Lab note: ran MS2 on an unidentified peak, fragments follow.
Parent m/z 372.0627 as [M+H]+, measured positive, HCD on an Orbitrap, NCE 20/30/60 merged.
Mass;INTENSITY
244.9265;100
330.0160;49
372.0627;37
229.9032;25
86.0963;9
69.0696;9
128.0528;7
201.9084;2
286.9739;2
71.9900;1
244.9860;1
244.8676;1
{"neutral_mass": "371.0555", "precursor_ion": "C16H23BrNO2S+", "fragments": "330.0160 C13H17BrNO2S+, 244.9265 C8H6BrO2S+, 86.0963 C5H12N+", "neutral_losses": "C3H6 (propene) to 330.0160", "formula": "C16H22BrNO2S", "rdbe": "6", "groups": "methoxy, benzene ring, piperidine, aryl bromide", "smiles": "COc1cc(C(=S)N2CCCCC2)cc(Br)c1OC(C)C", "name": "(3-bromo-5-methoxy-4-propan-2-yloxyphenyl)-piperidin-1-ylmethanethione"}
